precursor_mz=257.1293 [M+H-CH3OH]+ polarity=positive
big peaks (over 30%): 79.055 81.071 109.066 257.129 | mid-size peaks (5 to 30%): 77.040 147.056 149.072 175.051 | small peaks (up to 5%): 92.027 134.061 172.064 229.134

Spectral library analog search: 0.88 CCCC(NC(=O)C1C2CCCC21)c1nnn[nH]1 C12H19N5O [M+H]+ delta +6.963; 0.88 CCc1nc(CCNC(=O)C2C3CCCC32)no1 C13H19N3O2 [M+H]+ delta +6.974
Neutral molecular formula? C16H20N2O3
Give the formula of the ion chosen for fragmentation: C15H17N2O2+
Any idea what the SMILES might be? COc1ccc(-c2noc(C3(OC)CCCCC3)n2)cc1
Name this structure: 5-(1-methoxycyclohexyl)-3-(4-methoxyphenyl)-1,2,4-oxadiazole
MS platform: Bruker timsTOF Pro 2
Energy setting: 20/40/60 eV combined
CCS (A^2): 161.5
